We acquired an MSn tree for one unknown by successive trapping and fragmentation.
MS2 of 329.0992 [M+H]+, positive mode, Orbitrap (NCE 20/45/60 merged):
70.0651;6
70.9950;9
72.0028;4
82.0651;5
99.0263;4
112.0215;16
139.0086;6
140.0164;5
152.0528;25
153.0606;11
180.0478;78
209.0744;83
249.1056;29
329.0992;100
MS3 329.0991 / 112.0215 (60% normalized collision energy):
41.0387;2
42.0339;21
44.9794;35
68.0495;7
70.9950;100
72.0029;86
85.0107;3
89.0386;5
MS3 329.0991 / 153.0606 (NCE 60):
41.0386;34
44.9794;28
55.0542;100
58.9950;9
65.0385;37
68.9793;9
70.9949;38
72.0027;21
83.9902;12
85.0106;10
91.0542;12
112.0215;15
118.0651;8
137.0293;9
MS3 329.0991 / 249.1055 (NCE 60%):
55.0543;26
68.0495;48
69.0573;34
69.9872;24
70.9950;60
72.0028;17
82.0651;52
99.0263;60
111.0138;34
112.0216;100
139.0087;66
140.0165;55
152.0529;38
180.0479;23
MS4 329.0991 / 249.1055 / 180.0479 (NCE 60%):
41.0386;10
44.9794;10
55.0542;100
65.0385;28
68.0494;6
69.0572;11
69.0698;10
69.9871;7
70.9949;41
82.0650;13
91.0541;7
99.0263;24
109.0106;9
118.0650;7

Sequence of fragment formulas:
C14H21N2O3S2+, minus C9H15NO3S gives C5H6NS+
C14H21N2O3S2+, minus C6H10NO3S gives C8H11NS+
C14H21N2O3S2+, minus CH4O2S gives C13H17N2OS+, minus C4H7N gives C9H10NOS+
1. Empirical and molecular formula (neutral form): C14H20N2O3S2
2. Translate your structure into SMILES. Cc1nc(CC2CC2)sc1C(=O)N1CCC(S(C)(=O)=O)C1
